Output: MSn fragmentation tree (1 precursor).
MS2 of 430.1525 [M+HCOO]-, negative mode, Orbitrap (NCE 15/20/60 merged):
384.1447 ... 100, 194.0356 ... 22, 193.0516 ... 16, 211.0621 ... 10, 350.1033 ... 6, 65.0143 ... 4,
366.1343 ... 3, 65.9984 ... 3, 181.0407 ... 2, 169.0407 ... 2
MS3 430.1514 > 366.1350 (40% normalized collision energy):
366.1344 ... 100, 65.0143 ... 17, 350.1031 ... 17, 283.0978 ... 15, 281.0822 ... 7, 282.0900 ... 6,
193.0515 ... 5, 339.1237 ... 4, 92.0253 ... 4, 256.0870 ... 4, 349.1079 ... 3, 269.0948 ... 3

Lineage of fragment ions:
C23H20N5O4- -(CH4O3)-> C22H16N5O-
What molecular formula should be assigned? C22H19N5O2
Putative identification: Acumapimod
Which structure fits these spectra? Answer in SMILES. Cc1ccc(C(=O)NC2CC2)cc1-n1ncc(C(=O)c2cccc(C#N)c2)c1N
